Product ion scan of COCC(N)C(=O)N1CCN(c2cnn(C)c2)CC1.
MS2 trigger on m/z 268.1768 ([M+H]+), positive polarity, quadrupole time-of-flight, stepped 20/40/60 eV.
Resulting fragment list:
# m/z  Intensität
74.061  20
83.061  4
95.061  4
124.087  15
150.103  4
167.129  100
236.152  5
268.177  16
